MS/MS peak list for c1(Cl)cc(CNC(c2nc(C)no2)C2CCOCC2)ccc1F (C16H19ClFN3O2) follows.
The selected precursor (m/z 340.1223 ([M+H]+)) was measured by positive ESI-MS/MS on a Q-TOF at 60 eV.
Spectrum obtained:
143.007 100 (C7H5ClF+)
107.030 8 (C7H4F+)
108.037 4 (C7H5F+)
116.990 3
CCS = 174.8
